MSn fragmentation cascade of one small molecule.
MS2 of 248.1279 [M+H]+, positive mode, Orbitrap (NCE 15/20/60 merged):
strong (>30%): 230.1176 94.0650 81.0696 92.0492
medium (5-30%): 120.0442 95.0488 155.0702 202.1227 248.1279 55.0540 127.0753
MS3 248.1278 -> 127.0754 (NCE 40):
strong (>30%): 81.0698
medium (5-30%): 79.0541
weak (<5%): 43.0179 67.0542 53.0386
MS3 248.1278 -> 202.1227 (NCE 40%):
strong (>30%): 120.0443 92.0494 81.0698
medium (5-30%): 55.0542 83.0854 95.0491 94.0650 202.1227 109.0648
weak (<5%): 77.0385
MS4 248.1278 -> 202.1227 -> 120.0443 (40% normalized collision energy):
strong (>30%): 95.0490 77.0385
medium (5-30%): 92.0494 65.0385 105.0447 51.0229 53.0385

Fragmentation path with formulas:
C14H18NO3+ -(C7H7NO)-> C7H11O2+
C14H18NO3+ -(CH2O2)-> C13H16NO+ -(C6H10)-> C7H6NO+
1. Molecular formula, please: C14H17NO3
2. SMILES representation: O=C(O)C1CCCCC1C(=O)Nc1ccccc1
3. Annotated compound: 2-(phenylcarbamoyl)cyclohexane-1-carboxylic Acid
